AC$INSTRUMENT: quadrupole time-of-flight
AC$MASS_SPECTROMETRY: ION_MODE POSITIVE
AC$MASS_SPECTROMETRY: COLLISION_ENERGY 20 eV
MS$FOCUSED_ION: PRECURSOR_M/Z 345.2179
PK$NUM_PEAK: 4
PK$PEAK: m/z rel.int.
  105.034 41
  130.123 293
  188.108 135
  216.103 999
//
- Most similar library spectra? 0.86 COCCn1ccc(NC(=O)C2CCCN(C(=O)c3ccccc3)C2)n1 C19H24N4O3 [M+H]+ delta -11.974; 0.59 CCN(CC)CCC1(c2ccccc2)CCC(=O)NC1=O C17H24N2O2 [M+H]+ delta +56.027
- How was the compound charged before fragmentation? [M+H]+
- What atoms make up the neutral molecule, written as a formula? C20H28N2O3
- What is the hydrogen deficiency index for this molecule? 8
- Which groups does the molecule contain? amide, benzene ring, piperidine
- SMILES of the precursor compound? CN(CC1CCCCO1)C(=O)C1CCCCN1C(=O)c1ccccc1
